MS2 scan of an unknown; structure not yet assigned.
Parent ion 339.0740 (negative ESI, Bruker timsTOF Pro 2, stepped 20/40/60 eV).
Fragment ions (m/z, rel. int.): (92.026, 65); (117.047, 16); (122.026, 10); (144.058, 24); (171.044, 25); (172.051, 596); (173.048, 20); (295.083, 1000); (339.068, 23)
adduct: [M-H]-
formula: C16H12N4O5
groups: carboxylic acid; amide; nitro; benzene ring; pyrazole
smiles: Cc1ccc(NC(=O)c2cc(C(=O)O)cc([N+](=O)[O-])c2)c2[nH]ncc12
